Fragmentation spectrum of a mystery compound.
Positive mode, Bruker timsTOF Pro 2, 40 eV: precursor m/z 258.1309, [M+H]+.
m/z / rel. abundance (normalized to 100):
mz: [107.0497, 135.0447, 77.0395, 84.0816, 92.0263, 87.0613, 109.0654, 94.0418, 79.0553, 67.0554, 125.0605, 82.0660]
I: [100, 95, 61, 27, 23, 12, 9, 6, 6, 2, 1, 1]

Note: [M+H]+ assumed; M = 258.1309 - 1.0073 = 257.1236 Da.
Elemental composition C13H17F2NO2 (+3.5 ppm, RDBE 5), picked from 12 formulas within 10 ppm.
Interpreting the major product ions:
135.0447 C8H7O2+, loss of C5H11F2N; methylenedioxybenzyl or methoxybenzoyl
94.0418 C6H6O+, loss of C7H12F2NO
87.0613 C5H8F+, loss of C8H10FNO2
84.0816 C5H10N+, loss of C8H8F2O2
Assign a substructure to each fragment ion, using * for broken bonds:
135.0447 *C(=O)c1cccc(OC)c1
94.0418 *Oc1cccc(*)c1
It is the C13H17F2NO2 compound drawn as N(CCCC(C)(F)F)C(=O)c1cccc(OC)c1.
